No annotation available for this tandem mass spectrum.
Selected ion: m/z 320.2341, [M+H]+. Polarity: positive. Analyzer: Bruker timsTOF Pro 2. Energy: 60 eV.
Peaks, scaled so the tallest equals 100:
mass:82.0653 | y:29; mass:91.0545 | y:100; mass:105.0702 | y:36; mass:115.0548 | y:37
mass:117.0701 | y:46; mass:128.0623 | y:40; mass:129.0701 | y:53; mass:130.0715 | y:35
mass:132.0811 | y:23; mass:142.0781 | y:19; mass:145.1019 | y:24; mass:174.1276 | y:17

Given [M+H]+, one obtains M = 320.2341 - 1.0073 = 319.2268 Da.
Candidates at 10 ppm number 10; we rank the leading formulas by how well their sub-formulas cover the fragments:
C18H29N3O2 +2.7 ppm, 92%
C23H29N -10.0 ppm, 92%
C11H26FN9O +7.5 ppm, 30%
Both C18H29N3O2 and C23H29N annotate the same product ions, yet the formula is C18H29N3O2 (+2.7 ppm, RDBE 6).
Explained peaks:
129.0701 C10H9+, loss of C8H21N3O2
128.0623 C10H8+, loss of C8H22N3O2
117.0701 C9H9+, loss of C9H21N3O2
115.0548 C9H7+, loss of C9H23N3O2
105.0702 C8H9+, loss of C10H21N3O2
91.0545 C7H7+, loss of C11H23N3O2
82.0653 C5H8N+, loss of C13H22N2O2
Matched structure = 4-(aminomethyl)-N-(1-methoxybutan-2-yl)-4-phenylpiperidine-1-carboxamide, C18H29N3O2, CCC(COC)NC(=O)N1CCC(CN)(c2ccccc2)CC1
